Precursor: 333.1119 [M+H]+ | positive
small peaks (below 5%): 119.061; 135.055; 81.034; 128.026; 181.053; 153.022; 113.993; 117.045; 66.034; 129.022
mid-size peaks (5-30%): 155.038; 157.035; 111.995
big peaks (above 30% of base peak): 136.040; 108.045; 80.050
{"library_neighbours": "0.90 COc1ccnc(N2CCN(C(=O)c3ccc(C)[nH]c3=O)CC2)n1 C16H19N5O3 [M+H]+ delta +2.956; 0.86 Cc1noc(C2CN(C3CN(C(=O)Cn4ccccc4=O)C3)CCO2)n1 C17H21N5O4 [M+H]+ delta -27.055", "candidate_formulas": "C16H17ClN4O2 (+1.9 ppm), C22H12N4 (-4.7 ppm), C13H27Cl2O3P (-8.6 ppm); 81 CHNOPSFCl formulas within 10 ppm", "formula": "C16H17ClN4O2", "fragments": "155.038 C7H8ClN2+; 136.040 C7H6NO2+; 111.995 C5H3ClN+; 108.045 C6H6NO+; 80.050 C5H6N+", "groups": "amide, pyridine, piperazine, aryl chloride", "smiles": "c1cc(Cl)cnc1N1CCN(C(=O)c2ccc(C)[nH]c2=O)CC1", "instrument": "Bruker timsTOF Pro 2", "collision_energy": "60 eV", "ccs": "172.2"}
